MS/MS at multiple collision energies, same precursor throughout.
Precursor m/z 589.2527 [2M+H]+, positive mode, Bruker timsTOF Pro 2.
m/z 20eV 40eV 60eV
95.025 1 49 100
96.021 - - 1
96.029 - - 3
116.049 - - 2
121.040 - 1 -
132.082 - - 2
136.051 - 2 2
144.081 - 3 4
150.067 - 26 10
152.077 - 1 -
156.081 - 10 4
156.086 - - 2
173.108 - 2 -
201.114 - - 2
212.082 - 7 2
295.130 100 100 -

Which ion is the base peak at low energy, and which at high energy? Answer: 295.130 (C15H15N6O+) and 95.025 (C4H3N2O+), respectively.
- Assign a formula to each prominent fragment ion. 295.130 C15H15N6O+, 150.067 C7H8N3O+, 95.025 C4H3N2O+
- Based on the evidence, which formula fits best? C15H14N6O
- Proposed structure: O=C(c1cc[nH]n1)N1CC(n2cc(-c3ccccc3)nn2)C1
